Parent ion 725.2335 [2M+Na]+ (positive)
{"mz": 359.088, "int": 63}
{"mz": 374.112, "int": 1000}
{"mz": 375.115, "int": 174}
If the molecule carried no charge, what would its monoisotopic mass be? 351.1219
What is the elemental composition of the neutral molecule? C19H17N3O4
Which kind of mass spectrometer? Bruker timsTOF Pro 2
Collision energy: 60 eV
CCS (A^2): 255.1
